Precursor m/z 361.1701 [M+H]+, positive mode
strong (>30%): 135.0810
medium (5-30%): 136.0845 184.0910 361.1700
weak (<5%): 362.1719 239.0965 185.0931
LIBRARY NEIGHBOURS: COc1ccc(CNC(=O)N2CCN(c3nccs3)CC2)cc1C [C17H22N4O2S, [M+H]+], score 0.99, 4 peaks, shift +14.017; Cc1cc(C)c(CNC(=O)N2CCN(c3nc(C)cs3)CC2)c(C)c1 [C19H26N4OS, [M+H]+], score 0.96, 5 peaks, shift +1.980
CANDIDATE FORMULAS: C26H20N2 (+0.5 ppm), C18H24N4O2S (+2.3 ppm), C15H23ClF2N6 (-3.5 ppm), C25H25Cl (-4.6 ppm), C10H29ClN8S2 (-4.7 ppm); 73 CHNOPSFCl formulas within 10 ppm
FORMULA: C18H24N4O2S
PRECURSOR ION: C18H25N4O2S+
FRAGMENTS: 184.0910 C8H14N3S+; 135.0810 C9H11O+
RDBE: 9
SMILES: COc1ccc(CNC(=O)N2CCN(c3nc(C)cs3)CC2)cc1C
NAME: N-[(4-methoxy-3-methylphenyl)methyl]-4-(4-methyl-1,3-thiazol-2-yl)piperazine-1-carboxamide
INSTRUMENT: Bruker timsTOF Pro 2
COLLISION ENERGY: 20 eV
CCS: 177.2
